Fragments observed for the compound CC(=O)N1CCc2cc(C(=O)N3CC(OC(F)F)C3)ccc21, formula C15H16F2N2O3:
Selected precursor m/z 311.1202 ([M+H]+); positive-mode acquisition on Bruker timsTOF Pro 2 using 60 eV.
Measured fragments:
above 30% of base peak:
118.066 [C8H8N+] / 146.061 [C9H8NO+]
5-30%:
91.055 [C4H8FO+] / 117.058
below 5%:
132.082
Ion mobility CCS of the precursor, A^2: 171.4
